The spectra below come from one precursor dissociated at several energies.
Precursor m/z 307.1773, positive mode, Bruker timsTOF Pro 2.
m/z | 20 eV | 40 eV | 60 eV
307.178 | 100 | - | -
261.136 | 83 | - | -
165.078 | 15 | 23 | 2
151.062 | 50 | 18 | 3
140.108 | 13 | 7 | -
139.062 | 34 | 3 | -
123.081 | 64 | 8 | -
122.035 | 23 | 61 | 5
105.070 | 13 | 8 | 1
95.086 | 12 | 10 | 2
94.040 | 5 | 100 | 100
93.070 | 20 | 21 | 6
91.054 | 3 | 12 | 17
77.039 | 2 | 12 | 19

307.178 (C15H23N4O3+) is most intense at low collision energy but is overtaken by 94.040 (C4H4N3+) at high collision energy.
Which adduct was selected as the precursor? [M+H]+
Can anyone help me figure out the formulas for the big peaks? 261.136 C13H17N4O2+; 165.078 C7H9N4O+; 151.062 C6H7N4O+; 140.108 C8H14NO+; 139.062 C5H7N4O+; 123.081 C8H11O+; 122.035 C5H4N3O+; 105.070 C8H9+
What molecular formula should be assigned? C15H22N4O3
Q: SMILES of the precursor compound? CCOC1CC(NC(=O)c2nccnc2N)C12CCOCC2
Give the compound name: 3-amino-N-[(1R,3R)-3-ethoxy-7-oxaspiro[3.5]nonan-1-yl]pyrazine-2-carboxamide
